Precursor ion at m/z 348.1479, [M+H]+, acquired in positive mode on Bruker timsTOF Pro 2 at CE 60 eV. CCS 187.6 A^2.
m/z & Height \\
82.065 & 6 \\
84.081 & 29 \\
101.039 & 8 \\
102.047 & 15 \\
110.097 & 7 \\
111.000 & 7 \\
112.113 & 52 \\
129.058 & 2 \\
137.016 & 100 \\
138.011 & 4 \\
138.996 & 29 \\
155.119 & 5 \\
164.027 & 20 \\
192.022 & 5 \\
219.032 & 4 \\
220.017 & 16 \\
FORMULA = C18H22ClN3O2
SMILES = CCN1CCC(NC(=O)Cc2coc(-c3ccc(Cl)cc3)n2)CC1
NAME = 2-[2-(4-chlorophenyl)-1,3-oxazol-4-yl]-N-(1-ethylpiperidin-4-yl)acetamide
